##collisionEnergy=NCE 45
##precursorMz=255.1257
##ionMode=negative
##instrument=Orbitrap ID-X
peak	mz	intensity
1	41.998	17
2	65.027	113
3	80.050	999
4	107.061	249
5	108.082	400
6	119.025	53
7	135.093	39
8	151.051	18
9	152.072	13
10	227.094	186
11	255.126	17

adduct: [M-H]-
formula: C14H16N4O
smiles: Cn1ncc(C2CCC2)c1C(=O)Nc1ccncc1
